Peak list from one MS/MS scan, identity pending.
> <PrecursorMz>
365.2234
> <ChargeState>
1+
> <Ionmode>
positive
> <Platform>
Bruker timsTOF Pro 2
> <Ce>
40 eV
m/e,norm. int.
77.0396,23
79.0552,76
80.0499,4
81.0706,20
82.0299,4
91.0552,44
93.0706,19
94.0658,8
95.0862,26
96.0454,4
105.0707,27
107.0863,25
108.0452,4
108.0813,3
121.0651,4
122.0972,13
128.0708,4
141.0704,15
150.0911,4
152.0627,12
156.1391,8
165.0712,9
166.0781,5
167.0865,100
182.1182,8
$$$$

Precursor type [M+H]+; M(neutral) = 365.2234 - 1.0073 = 364.2161 Da.
My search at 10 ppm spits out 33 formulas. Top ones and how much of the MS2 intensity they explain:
C16H28N8S +1.0 ppm, 95%
C23H28N2O2 +2.9 ppm, 100%
C16H25FN8O +7.1 ppm, 98%
The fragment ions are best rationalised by C23H28N2O2 (delta +2.9 ppm, RDBE 11).
Consistent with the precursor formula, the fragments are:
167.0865 C13H11+, loss of C10H18N2O2
107.0863 C8H11+, loss of C15H18N2O2
105.0707 C8H9+, loss of C15H20N2O2
95.0862 C7H11+, loss of C16H18N2O2
91.0552 C7H7+, loss of C16H22N2O2; benzyl/tropylium
79.0552 C6H7+, loss of C17H22N2O2
77.0396 C6H5+, loss of C17H24N2O2; phenyl
For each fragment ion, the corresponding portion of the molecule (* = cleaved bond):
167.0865 *C1CC1c1ccc2ccccc2c1
Formula C23H28N2O2 - structure COCC1(C2CCC2)CN(C(=O)NC2CC2c2ccc3ccccc3c2)C1.
